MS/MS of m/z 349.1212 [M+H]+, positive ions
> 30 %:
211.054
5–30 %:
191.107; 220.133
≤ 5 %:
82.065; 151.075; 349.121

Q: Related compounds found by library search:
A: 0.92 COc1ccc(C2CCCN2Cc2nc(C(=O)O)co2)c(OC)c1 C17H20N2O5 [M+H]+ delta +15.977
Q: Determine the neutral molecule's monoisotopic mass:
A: 348.1144
Q: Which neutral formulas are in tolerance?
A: C12H18ClF5N4 (-0.3 ppm), C15H22F2N2OS2 (-0.7 ppm), C17H20N2O4S (-1.3 ppm), C10H20N8O2S2 (-3.3 ppm), C18H21O5P (+3.6 ppm); 49 CHNOPSFCl formulas within 5 ppm
Q: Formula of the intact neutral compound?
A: C17H20N2O4S
Q: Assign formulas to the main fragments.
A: 220.133 C13H18NO2+, 211.054 C9H11N2O2S+, 191.107 C12H15O2+
Q: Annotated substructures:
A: carboxylic acid; methoxy; tertiary amine; benzene ring; pyrrolidine; thiazole
Q: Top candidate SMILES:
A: COc1ccc(C2CCCN2Cc2nc(C(=O)O)cs2)c(OC)c1
Q: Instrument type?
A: Orbitrap ID-X
Q: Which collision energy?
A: NCE 20
